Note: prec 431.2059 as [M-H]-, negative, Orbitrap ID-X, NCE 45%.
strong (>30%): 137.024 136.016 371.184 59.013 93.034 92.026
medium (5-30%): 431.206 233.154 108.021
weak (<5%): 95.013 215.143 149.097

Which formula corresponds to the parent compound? C24H32O7
Give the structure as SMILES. CC(=O)OC1CC(O)(C(C)C)C2C(OC(=O)c3ccc(O)cc3)CC3(C)OC3CC12C
